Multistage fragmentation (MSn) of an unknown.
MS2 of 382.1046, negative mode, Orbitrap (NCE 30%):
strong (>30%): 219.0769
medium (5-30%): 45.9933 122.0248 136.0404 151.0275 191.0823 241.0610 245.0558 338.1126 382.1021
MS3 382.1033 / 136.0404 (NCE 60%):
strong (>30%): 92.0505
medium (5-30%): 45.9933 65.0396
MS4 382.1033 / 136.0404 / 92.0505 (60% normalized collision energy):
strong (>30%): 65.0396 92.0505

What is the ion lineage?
C19H16N3O6-, minus C12H10N2O4 gives C7H6NO2-, minus CO2 gives C6H6N-
Anyone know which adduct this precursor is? [M-H]-. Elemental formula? C19H17N3O6. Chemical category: Benzenoids > Benzene and substituted derivatives > Benzoic acids and derivatives. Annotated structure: O=C(O)c1ccccc1NC(=O)C1CCCN1C(=O)c1ccc([N+](=O)[O-])cc1.
